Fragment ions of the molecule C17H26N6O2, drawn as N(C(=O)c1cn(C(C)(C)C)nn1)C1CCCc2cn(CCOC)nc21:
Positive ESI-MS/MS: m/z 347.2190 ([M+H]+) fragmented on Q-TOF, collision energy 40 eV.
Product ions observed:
106.0655 = 2%
120.0814 = 2%
121.0764 = 13%
147.0919 = 23%
179.1183 = 100%
CCS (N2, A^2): 190.4
